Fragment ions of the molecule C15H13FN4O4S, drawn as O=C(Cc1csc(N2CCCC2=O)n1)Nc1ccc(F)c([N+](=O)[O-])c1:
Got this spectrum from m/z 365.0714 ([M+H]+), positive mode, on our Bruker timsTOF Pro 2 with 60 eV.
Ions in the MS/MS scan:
70.996: 0.13
83.061: 0.10
108.068: 0.30
109.076: 0.24
119.061: 0.18
120.068: 0.49
121.076: 0.15
136.023: 0.09
137.071: 0.26
148.064: 0.11
153.049: 1.00
181.044: 0.70
CCS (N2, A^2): 187.3
